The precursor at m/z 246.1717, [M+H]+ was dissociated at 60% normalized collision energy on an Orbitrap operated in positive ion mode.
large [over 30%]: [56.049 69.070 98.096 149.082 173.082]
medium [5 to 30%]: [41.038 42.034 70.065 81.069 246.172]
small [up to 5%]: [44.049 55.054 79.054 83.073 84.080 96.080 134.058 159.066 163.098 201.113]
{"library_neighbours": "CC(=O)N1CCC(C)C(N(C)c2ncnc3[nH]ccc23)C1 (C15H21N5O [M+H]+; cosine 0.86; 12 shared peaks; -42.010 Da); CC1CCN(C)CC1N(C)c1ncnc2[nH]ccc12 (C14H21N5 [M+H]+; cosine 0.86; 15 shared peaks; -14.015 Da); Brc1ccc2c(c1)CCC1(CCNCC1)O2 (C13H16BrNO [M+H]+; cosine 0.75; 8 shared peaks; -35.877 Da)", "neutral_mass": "245.1640", "candidate_formulas": "C13H19N5 (+1.5 ppm), C10H20FN5O (-3.1 ppm)", "formula": "C13H19N5", "fragments": "173.082 C9H9N4+, 149.082 C7H9N4+, 98.096 C6H12N+, 70.065 C4H8N+, 69.070 C5H9+, 56.049 C3H6N+, 42.034 C2H4N+, 41.038 C3H5+", "groups": "secondary amine, piperidine, pyrimidine", "smiles": "CC1CCNCC1N(C)c1ncnc2[nH]ccc12"}
